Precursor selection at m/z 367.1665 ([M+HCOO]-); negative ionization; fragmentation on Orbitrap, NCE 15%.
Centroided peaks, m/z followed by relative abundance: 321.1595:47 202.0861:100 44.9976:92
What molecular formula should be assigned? C20H22N2O2
What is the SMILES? c1ccccc1C(C)NC(=O)C1CC(=O)N(c2ccc(C)cc2)C1
